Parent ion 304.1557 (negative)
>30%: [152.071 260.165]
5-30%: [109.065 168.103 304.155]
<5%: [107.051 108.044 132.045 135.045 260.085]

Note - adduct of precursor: [M-H]-. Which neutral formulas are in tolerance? C17H23NO4 (+0.9 ppm), C14H24FNO5 (-2.9 ppm), C10H20F5N5 (-3.0 ppm), C18H24FNS (+5.3 ppm); 18 CHNOPSFCl formulas within 10 ppm. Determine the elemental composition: C17H23NO4. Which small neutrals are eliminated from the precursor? CO2 (carbon dioxide) to 260.165. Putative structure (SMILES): O=C(C1CC2OC1C1CC21)N1CC2CCCCC2(C(=O)O)C1. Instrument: Bruker timsTOF Pro 2. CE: 40 eV. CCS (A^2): 189.6.
